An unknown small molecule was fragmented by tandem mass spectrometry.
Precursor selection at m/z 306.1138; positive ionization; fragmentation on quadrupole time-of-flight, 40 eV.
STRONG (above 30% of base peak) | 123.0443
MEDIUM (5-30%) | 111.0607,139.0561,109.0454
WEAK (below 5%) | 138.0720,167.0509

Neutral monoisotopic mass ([M+H]+): 306.1138 - 1.0073 = 305.1065 Da
Candidates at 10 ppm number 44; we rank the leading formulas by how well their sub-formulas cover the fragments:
C16H16FNO4 +0.6 ppm, 100%
C12H15N7OS +2.1 ppm, 100%
C13H17F2NO5 -3.1 ppm, 100%
C9H13F2N7O3 +5.7 ppm, 100%
C16H16FNO4 and C12H15N7OS tie on the fragments. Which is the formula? C16H16FNO4 (+0.6 ppm, RDBE 9).
Major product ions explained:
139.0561 C8H8FO+, loss of C8H9NO3
123.0443 C7H7O2+, loss of C9H10FNO2
111.0607 C7H8F+, loss of C9H9NO4
109.0454 C7H6F+, loss of C9H11NO4; fluorobenzyl
Substructures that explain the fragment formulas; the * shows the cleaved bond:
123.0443 *C(=O)c1oc(C)cc1C
111.0607 *c1ccc(F)c(C)c1
109.0454 *c1ccc(F)c(C)c1
So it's Cc1cc(C)c(C(=O)NC(C(=O)O)c2ccc(F)c(C)c2)o1, which fits C16H16FNO4.
